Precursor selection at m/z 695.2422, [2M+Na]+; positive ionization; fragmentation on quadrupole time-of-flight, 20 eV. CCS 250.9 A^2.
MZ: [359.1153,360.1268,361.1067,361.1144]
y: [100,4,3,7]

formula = C15H20N4O3S
precursor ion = C30H40N8NaO6S2+
